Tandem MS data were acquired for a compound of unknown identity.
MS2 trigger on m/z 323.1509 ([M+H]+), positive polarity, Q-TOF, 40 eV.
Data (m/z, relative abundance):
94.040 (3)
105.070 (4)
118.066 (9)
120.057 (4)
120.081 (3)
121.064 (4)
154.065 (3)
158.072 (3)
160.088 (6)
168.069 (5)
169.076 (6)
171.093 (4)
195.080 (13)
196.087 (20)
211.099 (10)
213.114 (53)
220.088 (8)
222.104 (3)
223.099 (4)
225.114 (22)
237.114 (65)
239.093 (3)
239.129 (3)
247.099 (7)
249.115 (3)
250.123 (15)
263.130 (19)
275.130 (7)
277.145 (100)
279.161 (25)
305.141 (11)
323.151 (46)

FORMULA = C18H18N4O2
SMILES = O=C(O)C1C2CN(c3nccc(N4Cc5ccccc5C4)n3)CC21
